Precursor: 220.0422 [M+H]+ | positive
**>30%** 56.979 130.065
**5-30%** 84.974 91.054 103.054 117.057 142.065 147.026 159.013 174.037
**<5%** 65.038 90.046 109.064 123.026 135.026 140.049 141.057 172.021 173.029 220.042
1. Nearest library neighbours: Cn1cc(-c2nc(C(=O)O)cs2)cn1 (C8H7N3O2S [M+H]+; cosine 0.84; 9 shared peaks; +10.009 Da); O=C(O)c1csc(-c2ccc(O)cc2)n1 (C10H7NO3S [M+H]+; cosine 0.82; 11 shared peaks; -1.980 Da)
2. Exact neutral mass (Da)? 219.0354
3. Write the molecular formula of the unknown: C11H9NO2S
4. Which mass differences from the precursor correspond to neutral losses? CH2O2 (formic acid (or H2O + CO)) to 174.037
5. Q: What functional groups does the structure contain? carboxylic acid, benzene ring, thiazole
6. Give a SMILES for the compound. Cc1ccc(-c2nc(C(=O)O)cs2)cc1
7. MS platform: Orbitrap ID-X
8. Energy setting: 60% (normalized)
